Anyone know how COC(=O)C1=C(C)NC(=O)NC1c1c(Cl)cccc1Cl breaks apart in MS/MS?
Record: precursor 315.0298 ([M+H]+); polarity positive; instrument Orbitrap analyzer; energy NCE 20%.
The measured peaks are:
BEGIN PEAKS
• 315.0296[839] [C13H13Cl2N2O3+]
• 272.0239[999] [C12H12Cl2NO2+]
• 239.9975[753] [C11H8Cl2NO+]
• 236.0471[298] [C12H11ClNO2+]
• 204.0204[162] [C11H7ClNO+]
END PEAKS
